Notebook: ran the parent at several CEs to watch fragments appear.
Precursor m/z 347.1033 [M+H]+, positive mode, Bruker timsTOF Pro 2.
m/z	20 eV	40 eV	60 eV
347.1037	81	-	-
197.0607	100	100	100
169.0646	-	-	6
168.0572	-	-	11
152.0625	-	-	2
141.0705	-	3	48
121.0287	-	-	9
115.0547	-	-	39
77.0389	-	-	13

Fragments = 197.0607 C13H9O2+; 168.0572 C12H8O+; 141.0705 C11H9+; 77.0389 C6H5+
Formula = C20H14N2O4
Smiles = O=C(Nc1ccc2oc(=O)[nH]c2c1)c1ccccc1Oc1ccccc1
